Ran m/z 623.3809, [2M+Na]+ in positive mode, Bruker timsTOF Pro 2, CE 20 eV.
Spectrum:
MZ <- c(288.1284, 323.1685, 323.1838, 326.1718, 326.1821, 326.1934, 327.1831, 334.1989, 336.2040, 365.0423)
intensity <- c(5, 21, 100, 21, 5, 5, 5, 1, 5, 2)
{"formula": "C17H24N4O", "fragments": "323.1838 C17H24N4NaO+"}
